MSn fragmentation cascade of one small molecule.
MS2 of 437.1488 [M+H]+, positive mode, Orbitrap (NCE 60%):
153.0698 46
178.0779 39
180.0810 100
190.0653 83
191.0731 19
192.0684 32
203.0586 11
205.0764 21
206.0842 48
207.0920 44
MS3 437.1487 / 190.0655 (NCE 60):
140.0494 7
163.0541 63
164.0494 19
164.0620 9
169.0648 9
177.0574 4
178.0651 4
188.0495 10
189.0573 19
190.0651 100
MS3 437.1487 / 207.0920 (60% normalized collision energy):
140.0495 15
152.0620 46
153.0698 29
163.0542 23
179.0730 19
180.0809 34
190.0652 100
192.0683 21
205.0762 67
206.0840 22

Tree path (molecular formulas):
C22H22ClN6O2+, minus C8H11ClN4O2 gives C14H11N2+
FORMULA: C22H21ClN6O2
CLASS: Benzenoids > Benzene and substituted derivatives > Biphenyls and derivatives
SMILES: CCCCc1nc(Cl)c(C(=O)O)n1Cc1ccc(-c2ccccc2-c2nn[nH]n2)cc1
NAME: Losartan carboxylic acid
